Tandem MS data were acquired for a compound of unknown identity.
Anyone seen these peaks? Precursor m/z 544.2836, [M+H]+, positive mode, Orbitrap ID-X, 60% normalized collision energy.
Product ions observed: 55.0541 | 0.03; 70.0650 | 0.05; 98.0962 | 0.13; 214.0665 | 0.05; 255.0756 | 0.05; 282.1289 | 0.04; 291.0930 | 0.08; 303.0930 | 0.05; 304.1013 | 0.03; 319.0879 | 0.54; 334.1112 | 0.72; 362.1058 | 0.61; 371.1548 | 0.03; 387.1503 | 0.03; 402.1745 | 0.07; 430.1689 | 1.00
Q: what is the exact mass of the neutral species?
543.2769
What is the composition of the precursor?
C27H36F2N7O3+
Peak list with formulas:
430.1689 C21H22F2N5O3+, 402.1745 C20H22F2N5O2+, 362.1058 C16H14F2N5O3+, 334.1112 C15H14F2N5O2+, 304.1013 C14H12F2N5O+, 98.0962 C6H12N+, 70.0650 C4H8N+
Q: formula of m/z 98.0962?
C6H12N+
What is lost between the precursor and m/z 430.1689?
C6H14N2
What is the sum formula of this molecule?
C27H35F2N7O3
What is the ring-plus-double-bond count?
13
Assign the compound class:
Organoheterocyclic compounds > Pyrimidodiazepines
Which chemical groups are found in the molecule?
amide, lactam, methoxy, tertiary amine, aniline nitrogen, benzene ring, piperidine
Give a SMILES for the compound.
COc1cc(C(=O)NC2CCN(C)CC2)ccc1Nc1ncc2c(n1)N(C1CCCC1)CC(F)(F)C(=O)N2C
